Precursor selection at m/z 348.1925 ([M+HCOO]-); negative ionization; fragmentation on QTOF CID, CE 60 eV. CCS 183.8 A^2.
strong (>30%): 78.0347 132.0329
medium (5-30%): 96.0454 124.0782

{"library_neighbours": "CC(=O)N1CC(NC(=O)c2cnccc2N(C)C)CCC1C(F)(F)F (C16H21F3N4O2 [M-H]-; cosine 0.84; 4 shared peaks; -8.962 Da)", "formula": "C17H25N3O2", "fragments": "132.0329 C7H4N2O-, 124.0782 C7H10NO-, 96.0454 C5H6NO-, 78.0347 C5H4N-", "smiles": "C1COCC(C2CC2)N1C(=O)NC(c1ccncc1)C(C)C"}
